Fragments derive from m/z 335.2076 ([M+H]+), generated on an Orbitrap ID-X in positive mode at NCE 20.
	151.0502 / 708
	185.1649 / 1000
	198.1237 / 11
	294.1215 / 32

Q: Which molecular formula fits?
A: C17H26N4O3
Q: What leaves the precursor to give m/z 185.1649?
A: C7H6N2O2
Q: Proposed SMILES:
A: O(C)c1cc(NC(=O)N2CCN(C3CCOCC3)CC2C)ccn1
